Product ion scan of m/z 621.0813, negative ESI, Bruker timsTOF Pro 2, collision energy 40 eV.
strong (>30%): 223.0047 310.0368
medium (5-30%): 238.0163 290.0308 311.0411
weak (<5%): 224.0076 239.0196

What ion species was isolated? [2M-H]-. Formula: C11H12F3NO4S. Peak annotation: 223.0047 C8H6F3O2S-. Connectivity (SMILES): CC(NS(=O)(=O)c1ccc(CC(F)(F)F)cc1)C(=O)O.
